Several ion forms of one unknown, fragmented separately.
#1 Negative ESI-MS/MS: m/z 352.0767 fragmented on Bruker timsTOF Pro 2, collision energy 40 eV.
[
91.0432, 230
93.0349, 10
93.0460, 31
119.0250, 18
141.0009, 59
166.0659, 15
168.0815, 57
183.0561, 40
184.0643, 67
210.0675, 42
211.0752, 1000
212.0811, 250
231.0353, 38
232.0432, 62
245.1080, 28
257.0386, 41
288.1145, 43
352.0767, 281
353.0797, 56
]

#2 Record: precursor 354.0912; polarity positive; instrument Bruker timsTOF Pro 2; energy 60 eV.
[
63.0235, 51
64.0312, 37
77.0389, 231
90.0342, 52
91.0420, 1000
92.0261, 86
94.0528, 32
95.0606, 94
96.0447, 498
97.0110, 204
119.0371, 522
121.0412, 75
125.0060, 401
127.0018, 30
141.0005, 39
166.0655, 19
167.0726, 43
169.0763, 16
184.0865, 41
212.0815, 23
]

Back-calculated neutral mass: 353.0840 from 352.0767 as [M-H]-, 353.0839 from 354.0912 as [M+H]+.
Question: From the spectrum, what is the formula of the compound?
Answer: C18H15N3O3S
Question: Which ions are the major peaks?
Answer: from the [M-H]- precursor, 257.0386 C13H9N2O2S-; 232.0432 C12H10NO2S-; 210.0675 C12H8N3O-; 141.0009 C6H5O2S-; 91.0432 C6H5N-
Question: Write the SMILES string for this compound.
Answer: c1(C(=O)Nc2ccncc2)cccc(NS(=O)(=O)c2ccccc2)c1
